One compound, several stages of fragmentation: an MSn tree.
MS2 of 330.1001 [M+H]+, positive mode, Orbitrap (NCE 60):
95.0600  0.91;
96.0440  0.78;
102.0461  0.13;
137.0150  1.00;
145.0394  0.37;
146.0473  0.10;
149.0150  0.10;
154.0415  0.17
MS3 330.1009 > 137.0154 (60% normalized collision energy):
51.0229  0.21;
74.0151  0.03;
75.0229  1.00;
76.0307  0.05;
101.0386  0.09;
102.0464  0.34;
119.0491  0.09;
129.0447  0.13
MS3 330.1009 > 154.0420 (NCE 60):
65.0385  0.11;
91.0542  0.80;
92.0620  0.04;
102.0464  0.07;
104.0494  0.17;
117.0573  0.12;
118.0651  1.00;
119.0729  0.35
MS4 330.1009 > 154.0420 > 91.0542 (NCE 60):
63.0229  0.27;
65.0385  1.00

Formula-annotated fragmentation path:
C17H17ClN3O2+ -(C9H11N3O2)-> C8H6Cl+
C17H17ClN3O2+ -(C9H8N2O2)-> C8H9ClN+ -(CH2ClN)-> C7H7+
1. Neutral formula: C17H16ClN3O2
2. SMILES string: COC(CNc1cc(=O)n2ccccc2n1)c1ccccc1Cl
